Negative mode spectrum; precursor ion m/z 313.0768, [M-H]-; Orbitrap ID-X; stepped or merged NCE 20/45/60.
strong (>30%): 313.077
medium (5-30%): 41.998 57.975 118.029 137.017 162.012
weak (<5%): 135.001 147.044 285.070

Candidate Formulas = C15H14N4O2S (+1.0 ppm), C9H20Cl2N6S (-2.1 ppm), C12H12F6N2O (-4.2 ppm), C20H11FN2O (-4.7 ppm); 28 CHNOPSFCl formulas within 5 ppm
Formula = C15H14N4O2S
Precursor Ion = C15H13N4O2S-
Fragments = 41.998 CNO-
Diagnostic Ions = 41.998 = cyanate
Smiles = c1ccc(OC)cc1C=NNC(=O)c1c(C)nc2sccn12
